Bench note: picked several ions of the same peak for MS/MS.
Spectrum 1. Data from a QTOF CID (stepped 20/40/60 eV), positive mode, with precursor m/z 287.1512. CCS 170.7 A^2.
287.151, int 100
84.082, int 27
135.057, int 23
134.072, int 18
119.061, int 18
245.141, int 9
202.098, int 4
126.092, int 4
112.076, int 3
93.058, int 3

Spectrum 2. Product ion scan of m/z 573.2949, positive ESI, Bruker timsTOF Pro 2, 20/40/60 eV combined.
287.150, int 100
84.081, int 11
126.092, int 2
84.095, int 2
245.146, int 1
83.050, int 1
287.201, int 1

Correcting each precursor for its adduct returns 286.1439 from 287.1512 as [M+H]+; 286.1438 from 573.2949 as [2M+H]+.
1. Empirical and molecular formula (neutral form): C15H18N4O2
2. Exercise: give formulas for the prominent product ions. from the [2M+H]+ precursor, 287.150 C15H19N4O2+, 84.081 C5H10N+
3. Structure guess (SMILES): CC(=O)N1CCC(C)(c2nc(-c3ccc(C)nc3)no2)C1
